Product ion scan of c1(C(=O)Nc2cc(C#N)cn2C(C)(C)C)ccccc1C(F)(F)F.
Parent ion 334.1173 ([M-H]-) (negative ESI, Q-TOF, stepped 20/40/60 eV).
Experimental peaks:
MZ                   RelativeIntensity    annotation
334.117              100                  C17H15F3N3O-
132.020              49                   C6H2N3O-
278.056              36                   C13H7F3N3O-
145.027              22                   C7H4F3-
238.042              4                    C13H5FN3O-
208.052              2                    C12H6N3O-
277.047              2                    C13H6F3N3O-
CCS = 175.8
